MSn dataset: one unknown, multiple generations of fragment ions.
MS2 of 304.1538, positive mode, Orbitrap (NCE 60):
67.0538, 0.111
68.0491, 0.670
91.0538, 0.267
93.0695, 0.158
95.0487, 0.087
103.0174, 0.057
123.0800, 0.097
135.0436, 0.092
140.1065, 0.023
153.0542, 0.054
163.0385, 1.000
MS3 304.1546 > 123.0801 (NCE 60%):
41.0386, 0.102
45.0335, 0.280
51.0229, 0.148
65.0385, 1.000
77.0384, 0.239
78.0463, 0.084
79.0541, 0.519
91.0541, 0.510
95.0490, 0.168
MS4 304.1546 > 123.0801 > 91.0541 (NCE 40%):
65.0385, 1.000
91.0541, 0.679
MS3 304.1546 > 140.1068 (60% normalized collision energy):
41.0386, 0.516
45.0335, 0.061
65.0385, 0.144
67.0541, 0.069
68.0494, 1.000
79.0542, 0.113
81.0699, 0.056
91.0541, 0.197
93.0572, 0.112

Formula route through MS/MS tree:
C17H22NO4+ -(C9H11NO3)-> C8H11O+ -(CH4O)-> C7H7+
C17H22NO4+ -(C9H8O3)-> C8H14NO+
Question: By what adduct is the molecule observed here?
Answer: [M+H]+
Question: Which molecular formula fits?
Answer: C17H21NO4
Question: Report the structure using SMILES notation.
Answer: COC(=O)c1ccc(C(=O)N2C3CCC2CC(OC)C3)cc1
